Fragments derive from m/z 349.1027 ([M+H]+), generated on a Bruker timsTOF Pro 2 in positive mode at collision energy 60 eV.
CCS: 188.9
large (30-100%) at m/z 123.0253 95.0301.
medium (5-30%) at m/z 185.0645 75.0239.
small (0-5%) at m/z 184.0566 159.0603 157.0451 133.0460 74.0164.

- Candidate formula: C17H17FN2O3S
- What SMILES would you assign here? c1cc(F)ccc1C(=O)Nc1ccc(S(=O)(=O)NC2(C)CC2)cc1
